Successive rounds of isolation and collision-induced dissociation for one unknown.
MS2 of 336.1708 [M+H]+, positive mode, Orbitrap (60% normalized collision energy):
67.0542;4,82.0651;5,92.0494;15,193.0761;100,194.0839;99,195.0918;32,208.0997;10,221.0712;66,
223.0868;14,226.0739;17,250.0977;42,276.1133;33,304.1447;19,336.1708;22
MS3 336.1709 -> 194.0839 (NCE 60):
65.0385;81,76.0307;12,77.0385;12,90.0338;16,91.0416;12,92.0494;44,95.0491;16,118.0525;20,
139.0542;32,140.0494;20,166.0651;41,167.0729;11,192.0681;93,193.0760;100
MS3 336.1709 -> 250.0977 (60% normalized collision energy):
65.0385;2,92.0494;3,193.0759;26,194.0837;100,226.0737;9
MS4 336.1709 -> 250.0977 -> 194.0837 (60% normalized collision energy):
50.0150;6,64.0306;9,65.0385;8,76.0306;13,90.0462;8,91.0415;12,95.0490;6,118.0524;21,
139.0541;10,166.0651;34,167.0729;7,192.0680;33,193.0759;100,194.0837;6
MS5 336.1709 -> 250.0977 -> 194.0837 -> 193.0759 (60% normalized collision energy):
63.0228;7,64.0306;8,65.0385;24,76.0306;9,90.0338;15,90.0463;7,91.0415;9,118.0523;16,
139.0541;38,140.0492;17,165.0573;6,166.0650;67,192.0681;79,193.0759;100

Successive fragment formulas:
C20H22N3O2+ -(C7H12NO2)-> C13H10N2+
C20H22N3O2+ -(C5H10O)-> C15H12N3O+ -(C2H2NO)-> C13H10N2+ -(H)-> C13H9N2+
formula	C20H21N3O2
smiles	c12ccccc1n(-c1ccc(C(=O)N3CCCC(OC)C3)cc1)cn2
